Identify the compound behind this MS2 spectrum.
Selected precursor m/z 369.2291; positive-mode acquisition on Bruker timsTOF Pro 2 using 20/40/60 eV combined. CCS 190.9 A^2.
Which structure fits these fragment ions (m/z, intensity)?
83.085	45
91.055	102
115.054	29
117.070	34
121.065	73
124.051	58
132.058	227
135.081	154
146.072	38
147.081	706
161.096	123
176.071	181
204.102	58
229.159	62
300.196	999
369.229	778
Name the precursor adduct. [M+H]+. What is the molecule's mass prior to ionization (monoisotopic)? 368.2212. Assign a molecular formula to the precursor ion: C21H29N4O2+. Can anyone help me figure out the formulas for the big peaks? 300.196 C19H26NO2+; 176.071 C10H10NO2+; 161.096 C11H13O+; 147.081 C10H11O+; 135.081 C9H11O+. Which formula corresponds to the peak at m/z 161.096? C11H13O+. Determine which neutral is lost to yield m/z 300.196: C2H3N3. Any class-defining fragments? 121.065 = methoxybenzyl; 91.055 = benzyl/tropylium. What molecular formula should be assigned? C21H28N4O2. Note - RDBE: 10. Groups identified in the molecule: amide; methoxy; benzene ring. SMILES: COc1ccc2c(c1)CN(C(=O)CCn1cncn1)C(C1CCCCC1)C2.
